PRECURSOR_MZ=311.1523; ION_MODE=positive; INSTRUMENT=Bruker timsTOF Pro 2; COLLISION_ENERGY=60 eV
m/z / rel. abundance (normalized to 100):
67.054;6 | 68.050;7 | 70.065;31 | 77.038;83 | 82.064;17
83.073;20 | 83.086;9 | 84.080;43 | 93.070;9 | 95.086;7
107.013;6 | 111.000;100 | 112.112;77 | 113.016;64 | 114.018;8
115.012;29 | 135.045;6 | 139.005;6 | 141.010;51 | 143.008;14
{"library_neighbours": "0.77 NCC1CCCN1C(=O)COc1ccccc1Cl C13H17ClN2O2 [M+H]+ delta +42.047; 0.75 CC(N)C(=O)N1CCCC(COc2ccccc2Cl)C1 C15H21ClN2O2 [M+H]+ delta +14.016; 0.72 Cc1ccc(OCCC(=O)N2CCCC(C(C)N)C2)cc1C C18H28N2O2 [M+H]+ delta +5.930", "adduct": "[M+H]+", "candidate_formulas": "C16H23ClN2O2 (+0.7 ppm), C17H18N4O2 (+6.6 ppm), C17H26OS2 (+8.1 ppm), C12H19ClN8 (+9.4 ppm); 31 CHNOPSFCl formulas within 10 ppm", "formula": "C16H23ClN2O2", "fragments": "141.010 C7H6ClO+, 113.016 C6H6Cl+, 112.112 C7H14N+, 111.000 C6H4Cl+, 77.038 C6H5+", "diagnostic_ions": "84.080 = tetrahydropyridinium (piperidine type), 77.038 = phenyl", "smiles": "CC(N)C1CCCN(C(=O)CCOc2ccccc2Cl)C1", "name": "1-[3-(1-aminoethyl)piperidin-1-yl]-3-(2-chlorophenoxy)propan-1-one"}
